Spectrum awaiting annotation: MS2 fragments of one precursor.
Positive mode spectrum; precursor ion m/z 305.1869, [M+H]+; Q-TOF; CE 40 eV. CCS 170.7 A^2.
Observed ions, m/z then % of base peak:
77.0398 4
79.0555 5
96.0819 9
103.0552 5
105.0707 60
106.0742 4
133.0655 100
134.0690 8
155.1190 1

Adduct [M+H]+ -> M = 305.1869 - 1.0073 = 304.1796 Da
Exam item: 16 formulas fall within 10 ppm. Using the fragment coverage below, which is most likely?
C17H24N2O3 +3.1 ppm, 100%
C15H21FN6 -5.1 ppm, 94%
C11H25N6O2P +6.5 ppm, 46%
Most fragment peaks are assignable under C17H24N2O3, so it is kept (+3.1 ppm, RDBE 7).
Annotated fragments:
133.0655 C9H9O+, loss of C8H16N2O2
105.0707 C8H9+, loss of C9H16N2O3
103.0552 C8H7+, loss of C9H18N2O3
96.0819 C6H10N+, loss of C11H15NO3
79.0555 C6H7+, loss of C11H18N2O3
Annotated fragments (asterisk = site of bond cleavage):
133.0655 *C(=O)c1cccc(C)c1C
105.0707 *c1cccc(C)c1C
103.0552 *c1cccc(C)c1C
ID: CNC(=O)CC1(O)CCCN(C(=O)c2cccc(C)c2C)C1  FORMULA: C17H24N2O3
